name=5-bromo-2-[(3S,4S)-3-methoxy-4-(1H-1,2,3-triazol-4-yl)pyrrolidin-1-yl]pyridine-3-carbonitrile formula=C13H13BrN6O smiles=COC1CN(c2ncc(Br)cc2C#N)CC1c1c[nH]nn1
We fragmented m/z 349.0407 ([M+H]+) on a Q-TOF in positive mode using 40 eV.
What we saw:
mass	Height	assignment
259.9821	100.0	C11H7BrN3+
183.0793	85.8
260.9902	82.0
209.0829	66.3
261.9976	65.3	C11H9BrN3+
193.0642	64.9
247.9822	61.0	C10H7BrN3+
210.0904	52.6
182.0716	36.8	C11H8N3+
221.9670	34.6	C8H5BrN3+
92.0505	34.4
80.0496	32.5	C5H6N+
CCS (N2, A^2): 170.5
